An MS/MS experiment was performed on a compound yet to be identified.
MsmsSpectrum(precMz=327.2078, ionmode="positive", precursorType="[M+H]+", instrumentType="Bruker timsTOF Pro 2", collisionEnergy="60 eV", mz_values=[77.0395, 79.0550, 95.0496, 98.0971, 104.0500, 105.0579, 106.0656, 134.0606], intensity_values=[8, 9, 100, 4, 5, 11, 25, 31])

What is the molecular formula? C20H26N2O2
SMILES: Cc1ccc(CNc2ccc(C(=O)N3CCCCC3C)cc2C)o1
